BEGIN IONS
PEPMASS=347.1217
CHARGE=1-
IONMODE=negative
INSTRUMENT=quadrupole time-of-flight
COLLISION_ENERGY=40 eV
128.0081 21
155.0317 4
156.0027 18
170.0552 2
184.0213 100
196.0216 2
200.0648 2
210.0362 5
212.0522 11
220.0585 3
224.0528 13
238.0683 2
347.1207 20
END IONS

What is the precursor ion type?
[M-H]-
So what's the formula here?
C18H18F2N2O3
Structure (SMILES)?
O=C(c1cc(F)c(O)c(F)c1)N(Cc1ccncc1)CC1CCCO1
